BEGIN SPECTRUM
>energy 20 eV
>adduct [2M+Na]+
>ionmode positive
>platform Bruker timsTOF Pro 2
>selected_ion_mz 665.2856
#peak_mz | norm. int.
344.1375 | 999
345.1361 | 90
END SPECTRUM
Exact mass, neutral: 321.1477. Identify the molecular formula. C19H19N3O2.
